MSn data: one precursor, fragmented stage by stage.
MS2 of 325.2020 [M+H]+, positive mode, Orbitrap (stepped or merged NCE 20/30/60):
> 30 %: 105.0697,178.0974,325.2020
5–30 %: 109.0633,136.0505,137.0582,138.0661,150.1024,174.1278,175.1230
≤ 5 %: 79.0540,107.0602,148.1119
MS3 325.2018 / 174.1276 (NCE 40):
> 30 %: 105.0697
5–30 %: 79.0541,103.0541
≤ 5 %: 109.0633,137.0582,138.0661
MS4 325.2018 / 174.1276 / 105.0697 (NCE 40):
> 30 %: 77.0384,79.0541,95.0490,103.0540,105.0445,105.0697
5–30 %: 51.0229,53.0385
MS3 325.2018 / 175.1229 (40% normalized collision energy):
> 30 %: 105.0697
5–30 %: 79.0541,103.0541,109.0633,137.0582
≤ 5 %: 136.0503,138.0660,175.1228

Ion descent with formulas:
C19H25N4O+, minus C7H9N3O gives C12H16N+, minus C4H7N gives C8H9+
C19H25N4O+, minus C8H10N2O gives C11H15N2+
1. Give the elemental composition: C19H24N4O
2. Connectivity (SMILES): n1(C2CC2)ccnc(N2CCN(CCc3ccccc3)CC2)c1=O
